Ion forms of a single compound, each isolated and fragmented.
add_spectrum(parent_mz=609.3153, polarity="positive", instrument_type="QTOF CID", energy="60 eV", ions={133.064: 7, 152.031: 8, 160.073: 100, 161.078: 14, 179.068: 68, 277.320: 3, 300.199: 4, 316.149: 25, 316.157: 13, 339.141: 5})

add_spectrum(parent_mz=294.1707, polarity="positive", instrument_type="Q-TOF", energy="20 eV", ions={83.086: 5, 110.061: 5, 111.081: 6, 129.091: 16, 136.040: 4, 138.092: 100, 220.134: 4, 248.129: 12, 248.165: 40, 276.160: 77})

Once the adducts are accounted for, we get 293.1630 from 609.3153 as [2M+Na]+; 293.1634 from 294.1707 as [M+H]+.
1. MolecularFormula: C16H23NO4
2. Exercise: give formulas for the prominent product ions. from the [2M+Na]+ precursor, 179.068 C8H12NaO3+; 160.073 C8H11NNaO+; 152.031 C5H7NNaO3+
3. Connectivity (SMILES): CCOc1ccccc1NC(=O)CC(C)(C(=O)O)C(C)C
